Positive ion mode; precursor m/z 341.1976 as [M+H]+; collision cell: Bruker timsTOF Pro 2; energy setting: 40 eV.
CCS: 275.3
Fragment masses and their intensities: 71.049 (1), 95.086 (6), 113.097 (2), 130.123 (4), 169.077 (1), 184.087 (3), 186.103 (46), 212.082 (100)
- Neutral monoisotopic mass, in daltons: 340.1899
- Which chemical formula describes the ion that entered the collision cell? C19H25N4O2+
- What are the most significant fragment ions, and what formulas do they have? 212.082 C12H10N3O+; 186.103 C11H12N3+; 184.087 C11H10N3+; 130.123 C7H16NO+; 95.086 C7H11+
- Fragment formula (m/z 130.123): C7H16NO+
- Loss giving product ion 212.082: C7H15NO
- Chemical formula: C19H24N4O2
- Sum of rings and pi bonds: 10
- What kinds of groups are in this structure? urea; benzene ring; pyrimidine
- Top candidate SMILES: Cc1ccnc(-c2ccc(NC(=O)NCCC3CCCCO3)cc2)n1
